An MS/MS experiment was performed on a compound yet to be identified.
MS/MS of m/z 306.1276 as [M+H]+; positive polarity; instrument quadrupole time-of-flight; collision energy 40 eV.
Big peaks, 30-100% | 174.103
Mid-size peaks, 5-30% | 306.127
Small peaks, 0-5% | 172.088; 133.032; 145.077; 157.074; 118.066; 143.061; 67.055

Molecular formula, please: C15H19N3O2S. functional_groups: sulfone, benzene ring, pyrimidine. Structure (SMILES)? Cc1cccc2c(N(C)C3CCS(=O)(=O)CC3)ncnc12.
